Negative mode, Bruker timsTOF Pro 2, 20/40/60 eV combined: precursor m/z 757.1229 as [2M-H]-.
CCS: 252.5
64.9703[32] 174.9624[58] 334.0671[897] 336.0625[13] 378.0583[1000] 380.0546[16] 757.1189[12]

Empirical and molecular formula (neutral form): C18H18ClNO4S. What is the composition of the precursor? C36H35Cl2N2O8S2-. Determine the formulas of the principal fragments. 378.0583 C18H17ClNO4S-; 334.0671 C17H17ClNO2S-; 174.9624 C6H4ClO2S-; 64.9703 HO2S-. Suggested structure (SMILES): O=C(O)C1(c2ccccc2)CCN(S(=O)(=O)c2cccc(Cl)c2)CC1.
